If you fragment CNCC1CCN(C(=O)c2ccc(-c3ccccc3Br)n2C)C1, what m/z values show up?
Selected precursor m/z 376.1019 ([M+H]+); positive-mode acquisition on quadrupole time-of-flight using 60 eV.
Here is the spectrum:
- >30%: 261.9864 [C12H9BrNO+] / 192.9653
- 5-30%: 182.0608 [C12H8NO+] / 155.0736 [C11H9N+] / 154.0660 [C11H8N+] / 114.0470
- <5%: 183.0680 [C12H9NO+] / 128.0632
CCS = 182.7
